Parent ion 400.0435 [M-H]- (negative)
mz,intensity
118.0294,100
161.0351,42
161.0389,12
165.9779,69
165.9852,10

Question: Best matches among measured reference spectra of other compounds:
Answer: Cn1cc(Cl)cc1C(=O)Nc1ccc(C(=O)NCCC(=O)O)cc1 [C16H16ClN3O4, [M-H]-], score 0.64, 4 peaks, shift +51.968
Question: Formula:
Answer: C18H15N3O4S2
Question: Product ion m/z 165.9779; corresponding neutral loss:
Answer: C11H10N2O4
Question: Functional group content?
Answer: carboxylic acid; amide; benzene ring; thiophene; thiazole
Question: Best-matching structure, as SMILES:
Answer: c1(-c2ccsc2)ncc(C(=O)Nc2ccc(C(=O)NCCC(=O)O)cc2)s1
Question: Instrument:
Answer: Bruker timsTOF Pro 2
Question: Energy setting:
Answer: 60 eV
Question: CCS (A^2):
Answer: 187.7
